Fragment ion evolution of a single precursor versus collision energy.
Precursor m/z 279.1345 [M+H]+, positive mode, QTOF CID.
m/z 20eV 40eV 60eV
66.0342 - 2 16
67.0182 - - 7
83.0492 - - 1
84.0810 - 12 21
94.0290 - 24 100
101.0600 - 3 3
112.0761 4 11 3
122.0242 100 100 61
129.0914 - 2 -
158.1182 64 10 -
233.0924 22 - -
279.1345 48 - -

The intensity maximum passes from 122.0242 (C6H4NO2+) at low energy to 94.0290 (C5H4NO+) at high energy.
What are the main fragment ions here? 233.0924 C12H13N2O3+, 158.1182 C8H16NO2+, 122.0242 C6H4NO2+, 112.0761 C6H10NO+, 94.0290 C5H4NO+, 84.0810 C5H10N+, 66.0342 C4H4N+
Suggest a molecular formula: C14H18N2O4
Candidate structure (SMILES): CCOC(=O)C1CCCN(C(=O)c2cccnc2O)C1
